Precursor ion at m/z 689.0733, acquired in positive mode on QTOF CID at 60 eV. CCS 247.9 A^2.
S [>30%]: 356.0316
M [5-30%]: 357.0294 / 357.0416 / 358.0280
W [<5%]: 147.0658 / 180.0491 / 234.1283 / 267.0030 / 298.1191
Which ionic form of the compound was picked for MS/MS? [2M+Na]+. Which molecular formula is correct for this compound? C12H13F2N3O2S2.
